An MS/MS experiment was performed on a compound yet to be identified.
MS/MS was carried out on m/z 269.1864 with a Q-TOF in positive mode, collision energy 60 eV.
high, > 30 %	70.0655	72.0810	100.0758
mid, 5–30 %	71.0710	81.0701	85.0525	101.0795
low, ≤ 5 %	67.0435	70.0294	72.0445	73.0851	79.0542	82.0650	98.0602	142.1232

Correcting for [M+H]+, the parent compound comes out at 269.1864 - 1.0073 = 268.1791 Da.
A 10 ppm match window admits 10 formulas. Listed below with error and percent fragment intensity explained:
C14H24N2O3 +1.6 ppm, 98%
C8H25N6O2P +5.5 ppm, 92%
C12H21FN6 -7.6 ppm, 98%
The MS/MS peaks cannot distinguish C14H24N2O3 from C12H21FN6. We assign C14H24N2O3 (+1.6 ppm error, RDBE 4).
Main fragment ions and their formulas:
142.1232 C8H16NO+, loss of C6H9NO2
100.0758 C5H10NO+, loss of C9H15NO2; methylene-morpholinium
85.0525 C4H7NO+, loss of C10H18NO2
82.0650 C5H8N+, loss of C9H17NO3
81.0701 C6H9+, loss of C8H16N2O3
79.0542 C6H7+, loss of C8H18N2O3
72.0810 C4H10N+, loss of C10H15NO3
72.0445 C3H6NO+, loss of C11H19NO2
70.0655 C4H8N+, loss of C10H17NO3
Solution: 4-(4-methylmorpholine-2-carbonyl)-octahydro-2H-1,4-benzoxazine (C14H24N2O3), SMILES CN1CCOC(C(=O)N2CCOC3CCCCC32)C1.
No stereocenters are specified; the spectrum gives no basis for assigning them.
